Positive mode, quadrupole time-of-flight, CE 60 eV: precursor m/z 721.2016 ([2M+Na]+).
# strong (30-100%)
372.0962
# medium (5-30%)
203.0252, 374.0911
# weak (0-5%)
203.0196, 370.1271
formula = C17H17F2N3OS
